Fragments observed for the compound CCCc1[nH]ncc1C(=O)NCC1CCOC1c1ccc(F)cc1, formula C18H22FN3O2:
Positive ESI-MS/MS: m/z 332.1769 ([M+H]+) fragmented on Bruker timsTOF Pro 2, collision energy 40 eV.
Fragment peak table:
large (> 30 %): 137.072
medium (5–30 %): 109.042	119.061
small (≤ 5 %): 146.053	111.092	109.076	161.076
CCS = 180.8
